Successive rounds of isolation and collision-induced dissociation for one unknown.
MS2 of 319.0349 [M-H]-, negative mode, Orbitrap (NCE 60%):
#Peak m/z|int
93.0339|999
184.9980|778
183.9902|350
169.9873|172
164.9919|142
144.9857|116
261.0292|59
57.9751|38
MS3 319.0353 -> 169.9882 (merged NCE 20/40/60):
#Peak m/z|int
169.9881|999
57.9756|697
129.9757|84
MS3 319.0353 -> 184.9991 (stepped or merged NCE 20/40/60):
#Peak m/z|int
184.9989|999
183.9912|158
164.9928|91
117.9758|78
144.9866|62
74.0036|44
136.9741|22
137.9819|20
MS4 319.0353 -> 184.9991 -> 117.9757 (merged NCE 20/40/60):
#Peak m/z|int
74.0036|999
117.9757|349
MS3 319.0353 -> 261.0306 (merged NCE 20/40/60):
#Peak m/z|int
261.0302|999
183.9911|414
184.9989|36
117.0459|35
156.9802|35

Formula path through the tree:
C15H9F2N2O2S- -(C8H7NO2)-> C7H2F2NS-
C15H9F2N2O2S- -(C8H6O2)-> C7H3F2N2S-
C15H9F2N2O2S- -(C2H2O2)-> C13H7F2N2S-
Question: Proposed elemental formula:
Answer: C15H10F2N2O2S
Question: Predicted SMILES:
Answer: O=C(COc1ccccc1)Nc1nc2c(F)cc(F)cc2s1
